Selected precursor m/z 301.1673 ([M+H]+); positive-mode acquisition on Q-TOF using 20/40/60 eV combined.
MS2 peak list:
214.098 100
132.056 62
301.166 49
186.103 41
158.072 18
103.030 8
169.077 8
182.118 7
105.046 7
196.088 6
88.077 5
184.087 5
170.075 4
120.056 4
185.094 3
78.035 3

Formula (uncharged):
C16H20N4O2
Inferred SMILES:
N#Cc1cccnc1N1CCC(C(=O)N2CCOCC2)CC1
What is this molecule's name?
2-[4-(morpholine-4-carbonyl)piperidin-1-yl]pyridine-3-carbonitrile
